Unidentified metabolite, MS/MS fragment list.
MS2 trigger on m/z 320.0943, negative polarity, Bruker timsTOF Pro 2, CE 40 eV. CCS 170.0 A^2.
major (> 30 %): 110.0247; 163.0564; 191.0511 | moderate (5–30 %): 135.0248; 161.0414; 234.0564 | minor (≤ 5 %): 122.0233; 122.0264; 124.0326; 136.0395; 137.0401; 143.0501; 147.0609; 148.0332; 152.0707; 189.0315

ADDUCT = [M-H]-
FORMULA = C16H16FNO5
GROUPS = carboxylic acid, amide, benzene ring, furan, aryl fluoride
NAME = 3-({5-[(4-fluorophenoxy)methyl]furan-2-yl}formamido)butanoic acid
SMILES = O=C(NC(C)CC(=O)O)c1ccc(COc2ccc(F)cc2)o1
